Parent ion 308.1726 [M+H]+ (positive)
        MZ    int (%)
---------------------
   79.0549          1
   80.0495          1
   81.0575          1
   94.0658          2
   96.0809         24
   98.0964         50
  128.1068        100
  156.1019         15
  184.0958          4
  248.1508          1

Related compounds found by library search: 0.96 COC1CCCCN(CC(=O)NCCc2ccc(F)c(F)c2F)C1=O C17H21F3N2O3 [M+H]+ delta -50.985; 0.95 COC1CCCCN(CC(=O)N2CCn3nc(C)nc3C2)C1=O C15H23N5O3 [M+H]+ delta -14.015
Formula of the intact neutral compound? C14H21N5O3
Structure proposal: COC1CCCCN(CC(=O)N2CCn3ncnc3C2)C1=O
Which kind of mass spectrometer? Bruker timsTOF Pro 2
Collision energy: 40 eV
Collision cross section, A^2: 237.3
